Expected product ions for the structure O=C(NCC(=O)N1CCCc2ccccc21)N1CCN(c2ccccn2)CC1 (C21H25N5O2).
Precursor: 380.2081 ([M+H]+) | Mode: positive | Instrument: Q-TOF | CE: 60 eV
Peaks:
(190.098) 100; (121.077) 89; (147.092) 58; (148.088) 43; (118.066) 36; (133.087) 26; (78.035) 16; (119.062) 13; (134.094) 10; (132.082) 10; (132.069) 9; (160.076) 9; (146.097) 7; (132.045) 6; (106.066) 6; (94.066) 5
Collision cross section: 183.3
